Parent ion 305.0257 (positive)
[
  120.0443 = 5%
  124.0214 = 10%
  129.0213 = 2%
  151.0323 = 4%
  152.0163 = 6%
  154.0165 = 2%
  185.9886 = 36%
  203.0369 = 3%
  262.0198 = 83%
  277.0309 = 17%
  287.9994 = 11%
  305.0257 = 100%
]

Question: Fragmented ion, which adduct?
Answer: [M+H]+
Question: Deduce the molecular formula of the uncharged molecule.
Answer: C13H9ClN4OS
Question: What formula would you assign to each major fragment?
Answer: 287.9994 C13H7ClN3OS+; 277.0309 C12H10ClN4S+; 185.9886 C6H5ClN3S+; 124.0214 C6H6NS+
Question: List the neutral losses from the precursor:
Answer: H3N (ammonia) to 287.9994, CO (carbon monoxide) to 277.0309
Question: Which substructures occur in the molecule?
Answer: thioether; pyridine; aryl chloride
Question: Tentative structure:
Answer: O=c1nc(SCc2ccccn2)nc2ccc(Cl)cn12
Question: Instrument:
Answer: Orbitrap ID-X
Question: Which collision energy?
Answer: NCE 20%
